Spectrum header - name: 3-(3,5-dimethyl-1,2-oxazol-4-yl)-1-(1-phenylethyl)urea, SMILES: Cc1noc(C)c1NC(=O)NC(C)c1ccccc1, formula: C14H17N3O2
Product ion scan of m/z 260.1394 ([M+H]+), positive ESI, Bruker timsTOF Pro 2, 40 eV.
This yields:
- low abundance [below 5%]: 72.045 [C3H6NO+],86.061,96.045 [C5H6NO+]
- less abundant [5-30%]: 77.039 [C6H5+],79.054 [C6H7+],103.055 [C8H7+]
- abundant [above 30% of base peak]: 105.070 [C8H9+]
Collision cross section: 159.2
